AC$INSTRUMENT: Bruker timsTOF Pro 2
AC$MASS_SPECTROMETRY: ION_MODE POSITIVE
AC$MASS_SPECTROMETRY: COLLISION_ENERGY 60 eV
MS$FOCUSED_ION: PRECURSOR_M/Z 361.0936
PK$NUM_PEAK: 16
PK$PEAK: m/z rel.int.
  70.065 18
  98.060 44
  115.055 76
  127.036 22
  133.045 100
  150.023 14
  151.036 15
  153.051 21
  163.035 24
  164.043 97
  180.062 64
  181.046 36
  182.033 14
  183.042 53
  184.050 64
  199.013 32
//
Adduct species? [M+H]+
What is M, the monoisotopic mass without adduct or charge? 360.0852
Can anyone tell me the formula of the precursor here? C16H17ClF3N2O2+
Assigned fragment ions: 184.050 C10H7F3+, 164.043 C10H6F2+, 115.055 C9H7+
Formula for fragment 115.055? C9H7+
Neutral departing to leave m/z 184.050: C6H10ClN2O2
MolecularFormula: C16H16ClF3N2O2
Rings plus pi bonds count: 8
Annotated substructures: amide; lactam; benzene ring; trifluoromethyl; aryl chloride
Exam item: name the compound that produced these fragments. N-{1-[2-chloro-5-(trifluoromethyl)phenyl]cyclopropyl}-2-oxopiperidine-4-carboxamide
SMILES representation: O=C1CC(C(=O)NC2(c3cc(C(F)(F)F)ccc3Cl)CC2)CCN1
